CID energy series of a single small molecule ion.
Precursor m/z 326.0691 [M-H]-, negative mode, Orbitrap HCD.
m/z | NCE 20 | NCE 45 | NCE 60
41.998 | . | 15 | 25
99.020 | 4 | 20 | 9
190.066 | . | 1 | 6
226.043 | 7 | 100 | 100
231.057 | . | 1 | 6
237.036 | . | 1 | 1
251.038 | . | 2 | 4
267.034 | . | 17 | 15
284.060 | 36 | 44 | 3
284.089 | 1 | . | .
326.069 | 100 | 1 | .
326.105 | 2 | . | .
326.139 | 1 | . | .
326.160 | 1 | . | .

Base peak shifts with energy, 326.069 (C17H13ClN3O2-) first, then 226.043 (C14H9ClN-) at the top of the ramp.
FRAGMENTS	284.060 C15H11ClN3O-; 267.034 C15H8ClN2O-; 226.043 C14H9ClN-; 99.020 C3H3N2O2-; 41.998 CNO-
FORMULA	C17H14ClN3O2
SMILES	c1ccccc1-c1c(C(=O)NNC(C)=O)[nH]c2ccc(Cl)cc12
